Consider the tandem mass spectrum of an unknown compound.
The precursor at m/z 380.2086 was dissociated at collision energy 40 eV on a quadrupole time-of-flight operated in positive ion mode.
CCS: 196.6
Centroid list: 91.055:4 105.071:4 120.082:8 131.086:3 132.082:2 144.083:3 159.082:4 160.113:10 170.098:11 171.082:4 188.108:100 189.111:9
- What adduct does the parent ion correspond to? [M+H]+
- State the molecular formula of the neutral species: C21H25N5O2
- Structure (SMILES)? Cc1c(-c2cc(CNC(CN3CCCC3=O)c3ccccc3)on2)cnn1C
- What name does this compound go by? 1-[2-({[3-(1,5-dimethyl-1H-pyrazol-4-yl)-1,2-oxazol-5-yl]methyl}amino)-2-phenylethyl]pyrrolidin-2-one
